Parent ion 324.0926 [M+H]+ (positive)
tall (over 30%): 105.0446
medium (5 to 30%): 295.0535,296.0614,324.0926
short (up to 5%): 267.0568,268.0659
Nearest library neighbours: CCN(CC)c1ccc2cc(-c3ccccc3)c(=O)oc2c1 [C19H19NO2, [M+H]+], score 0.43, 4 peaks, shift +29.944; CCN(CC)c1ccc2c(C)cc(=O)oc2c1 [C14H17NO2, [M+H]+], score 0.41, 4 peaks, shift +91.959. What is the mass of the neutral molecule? 323.0841. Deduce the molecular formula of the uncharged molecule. C16H13N5OS. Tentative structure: CCOc1ccccc1-c1nn2c(-c3ccncc3)nnc2s1. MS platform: Orbitrap ID-X. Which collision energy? NCE 45%.
